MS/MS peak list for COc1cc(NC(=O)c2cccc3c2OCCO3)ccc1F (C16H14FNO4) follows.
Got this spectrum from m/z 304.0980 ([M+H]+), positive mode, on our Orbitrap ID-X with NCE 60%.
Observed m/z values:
strong (>30%): 163.039 [C9H7O3+]
medium (5-30%): 107.012 [C6H3O2+] 107.049 [C7H7O+] 79.054 [C6H7+]
weak (<5%): 121.028 [C7H5O2+] 135.044 [C8H7O2+] 91.054 [C7H7+] 140.050 [C7H7FNO+]
